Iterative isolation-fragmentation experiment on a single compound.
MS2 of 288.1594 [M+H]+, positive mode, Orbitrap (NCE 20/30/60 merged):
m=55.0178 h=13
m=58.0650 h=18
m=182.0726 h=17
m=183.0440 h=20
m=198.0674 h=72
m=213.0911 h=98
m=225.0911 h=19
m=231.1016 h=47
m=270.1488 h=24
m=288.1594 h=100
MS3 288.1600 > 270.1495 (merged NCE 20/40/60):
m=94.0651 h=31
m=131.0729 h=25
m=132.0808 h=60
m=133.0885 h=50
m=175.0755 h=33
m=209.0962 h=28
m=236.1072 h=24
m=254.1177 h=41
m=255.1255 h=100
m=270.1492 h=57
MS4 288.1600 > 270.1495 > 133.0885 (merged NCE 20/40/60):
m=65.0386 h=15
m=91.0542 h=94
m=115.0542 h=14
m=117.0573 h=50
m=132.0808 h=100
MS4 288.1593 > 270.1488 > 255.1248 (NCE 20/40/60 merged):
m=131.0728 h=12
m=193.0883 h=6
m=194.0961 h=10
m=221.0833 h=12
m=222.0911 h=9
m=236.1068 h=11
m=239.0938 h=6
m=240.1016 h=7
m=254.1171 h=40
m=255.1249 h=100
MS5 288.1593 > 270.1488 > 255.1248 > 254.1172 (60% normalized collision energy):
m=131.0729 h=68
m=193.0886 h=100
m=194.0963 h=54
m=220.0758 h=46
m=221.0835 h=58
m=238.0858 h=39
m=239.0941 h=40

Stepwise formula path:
C17H22NO3+ -(H2O)-> C17H20NO2+ -(C8H9O2)-> C9H11N+
C17H22NO3+ -(H2O)-> C17H20NO2+ -(CH3)-> C16H17NO2+ -(H)-> C16H16NO2+
What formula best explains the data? C17H21NO3
Predicted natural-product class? Alkaloids / Tyrosine alkaloids / Amarylidaceae alkaloids
Exam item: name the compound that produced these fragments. galanthamine
Putative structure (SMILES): COc1ccc2c3c1OC1CC(O)C=CC31CCN(C)C2
